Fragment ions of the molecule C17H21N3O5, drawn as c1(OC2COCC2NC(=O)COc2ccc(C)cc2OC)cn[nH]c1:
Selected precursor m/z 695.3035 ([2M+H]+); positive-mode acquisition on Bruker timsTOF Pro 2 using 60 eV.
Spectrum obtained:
151.0759 100
136.0519 51
348.1563 49
182.0934 33
211.0955 20
153.0659 16
135.0562 14
138.0668 14
137.0603 14
98.0604 12
170.0934 12
155.0827 10
109.0654 8
135.0439 8
123.0556 8
330.1453 8
107.0488 8
107.0613 6
121.0655 6
